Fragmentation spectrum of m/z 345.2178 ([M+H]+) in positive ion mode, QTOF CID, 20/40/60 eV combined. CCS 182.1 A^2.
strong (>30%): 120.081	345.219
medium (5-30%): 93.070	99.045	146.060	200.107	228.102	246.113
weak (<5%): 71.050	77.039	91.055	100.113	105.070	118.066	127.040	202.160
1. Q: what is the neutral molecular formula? C20H28N2O3
2. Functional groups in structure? carboxylic acid, amide, tertiary amine, benzene ring, piperidine
3. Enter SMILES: CC1CCCCN1Cc1ccccc1CNC(=O)C1CC(C(=O)O)C1
